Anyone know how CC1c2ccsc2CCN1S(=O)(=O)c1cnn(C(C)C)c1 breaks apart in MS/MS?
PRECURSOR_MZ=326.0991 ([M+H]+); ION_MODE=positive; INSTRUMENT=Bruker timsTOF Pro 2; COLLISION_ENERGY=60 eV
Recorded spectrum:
S (>30%):
130.9919,111.0272
M (5-30%):
160.0180,152.0539,133.0076,125.0428,109.0114,97.0118,83.0248,78.0474,77.0399,68.0387
W (<5%):
173.0384,103.0551,91.0549,85.0113
CCS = 171.9
